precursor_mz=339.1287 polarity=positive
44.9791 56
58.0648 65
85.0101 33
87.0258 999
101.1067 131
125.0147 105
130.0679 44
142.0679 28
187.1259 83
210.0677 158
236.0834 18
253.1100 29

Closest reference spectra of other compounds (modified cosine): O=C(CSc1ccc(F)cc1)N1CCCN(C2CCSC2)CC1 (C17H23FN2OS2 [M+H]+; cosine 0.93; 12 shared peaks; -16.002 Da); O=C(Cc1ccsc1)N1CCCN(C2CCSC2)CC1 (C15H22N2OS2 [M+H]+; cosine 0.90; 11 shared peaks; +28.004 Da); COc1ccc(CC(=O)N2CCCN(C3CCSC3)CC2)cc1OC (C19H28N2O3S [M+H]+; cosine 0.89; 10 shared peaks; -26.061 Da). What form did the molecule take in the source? [M+H]+. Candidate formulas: C9H19ClN8O4 (-1.1 ppm), C17H23ClN2OS (-1.6 ppm), C10H20ClFN8S (+3.0 ppm); 36 CHNOPSFCl formulas within 5 ppm. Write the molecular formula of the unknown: C17H23ClN2OS. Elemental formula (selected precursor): C17H24ClN2OS+. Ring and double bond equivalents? 7. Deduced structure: O=C(Cc1ccccc1Cl)N1CCCN(C2CCSC2)CC1. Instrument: Orbitrap ID-X. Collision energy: NCE 45.
